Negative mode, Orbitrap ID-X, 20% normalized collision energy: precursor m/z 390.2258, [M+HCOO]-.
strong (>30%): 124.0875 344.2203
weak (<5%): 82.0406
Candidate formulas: C17H27N7O (-0.3 ppm), C17H35N3S2 (+1.0 ppm), C16H31F4NO2 (-4.3 ppm); 8 CHNOPSFCl formulas within 5 ppm. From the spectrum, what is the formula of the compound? C17H27N7O. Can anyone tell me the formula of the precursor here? C18H28N7O3-. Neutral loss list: CH2O2 (formic acid from the adduct) to 344.2203. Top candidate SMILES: n1c(C)cc(N2CCCC(NC(=O)Nc3ccnn3CCC)C2)n1C.
